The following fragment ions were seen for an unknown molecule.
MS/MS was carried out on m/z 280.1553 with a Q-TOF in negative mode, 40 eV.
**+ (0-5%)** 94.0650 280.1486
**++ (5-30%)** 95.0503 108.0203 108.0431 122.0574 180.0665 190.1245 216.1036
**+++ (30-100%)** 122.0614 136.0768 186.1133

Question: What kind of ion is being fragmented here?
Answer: [M-H]-
Question: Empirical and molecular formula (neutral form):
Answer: C15H23NO4
Question: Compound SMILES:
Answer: OC(=O)C1(NC(=O)C2CC=CC2)CC(OCC)C1(C)C
